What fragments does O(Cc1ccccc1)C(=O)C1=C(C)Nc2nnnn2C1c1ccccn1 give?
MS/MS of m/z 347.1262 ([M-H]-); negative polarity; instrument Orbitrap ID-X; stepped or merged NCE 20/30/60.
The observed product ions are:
107.0496 29
128.0499 14
141.0452 2
155.0608 4
156.0447 48
156.0684 7
157.0399 2
183.0554 55
200.0581 4
211.0616 5
241.0833 5
291.1129 7
347.1252 100
